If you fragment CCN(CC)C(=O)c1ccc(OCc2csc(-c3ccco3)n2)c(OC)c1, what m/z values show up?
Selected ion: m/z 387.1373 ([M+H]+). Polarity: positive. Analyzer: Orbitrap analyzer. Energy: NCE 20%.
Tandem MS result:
100.075 (123, C5H10NO+), 107.072 (29), 164.016 (999, C8H6NOS+), 314.048 (308, C16H12NO4S+)
